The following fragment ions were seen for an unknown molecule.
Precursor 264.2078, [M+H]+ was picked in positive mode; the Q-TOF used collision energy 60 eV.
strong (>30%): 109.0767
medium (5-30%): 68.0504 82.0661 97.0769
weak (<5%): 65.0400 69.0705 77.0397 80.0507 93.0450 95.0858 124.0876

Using [M+H]+, the arithmetic 264.2078 - 1.0073 gives 263.2005 Da for M.
6 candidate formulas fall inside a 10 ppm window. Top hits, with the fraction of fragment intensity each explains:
C12H26FN3O2 -1.5 ppm, 67%
C15H25N3O +2.9 ppm, 100%
C13H30NO2P -3.4 ppm, 65%
C8H22FN9 +8.8 ppm, 33%
Scoring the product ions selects C15H25N3O (mass error +2.9 ppm, RDBE 5).
Can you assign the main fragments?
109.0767 C6H9N2+, loss of C9H17NO
97.0769 C5H9N2+, loss of C10H17NO
82.0661 C5H8N+, loss of C10H18N2O
68.0504 C4H6N+, loss of C11H20N2O
Annotation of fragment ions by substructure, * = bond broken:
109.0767 *Cc1c(C)n[nH]c1C
97.0769 *c1c(C)n[nH]c1C
Everything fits Cc1n[nH]c(C)c1CNC(=O)CC1CCCCC1C, a C15H25N3O molecule.
